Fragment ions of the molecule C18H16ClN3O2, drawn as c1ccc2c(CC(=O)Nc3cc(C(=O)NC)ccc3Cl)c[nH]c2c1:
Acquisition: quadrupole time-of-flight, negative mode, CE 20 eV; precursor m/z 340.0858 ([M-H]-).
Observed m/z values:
m=340.0870 h=100 = C18H15ClN3O2-
m=304.1096 h=67 = C18H14N3O2-
m=183.0335 h=23 = C8H8ClN2O-
m=156.0456 h=16 = C10H6NO-
m=209.0119 h=7 = C9H6ClN2O2-
m=128.0506 h=3 = C9H6N-
Collision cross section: 172.7
